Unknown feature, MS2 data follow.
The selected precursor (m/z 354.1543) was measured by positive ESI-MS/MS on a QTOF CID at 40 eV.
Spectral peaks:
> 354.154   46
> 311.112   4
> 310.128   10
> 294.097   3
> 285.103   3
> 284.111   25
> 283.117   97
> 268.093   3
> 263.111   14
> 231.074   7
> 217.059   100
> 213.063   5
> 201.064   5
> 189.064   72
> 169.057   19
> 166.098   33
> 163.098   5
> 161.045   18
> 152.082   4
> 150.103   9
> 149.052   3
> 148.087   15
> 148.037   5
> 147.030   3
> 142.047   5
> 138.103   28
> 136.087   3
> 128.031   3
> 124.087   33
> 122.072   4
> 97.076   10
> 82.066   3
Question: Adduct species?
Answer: [M+H]+
Question: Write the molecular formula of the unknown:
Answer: C16H18F3N5O
Question: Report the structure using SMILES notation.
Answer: CN(C)c1nccc(C2CN(c3ccnc(C(F)(F)F)c3)CCO2)n1
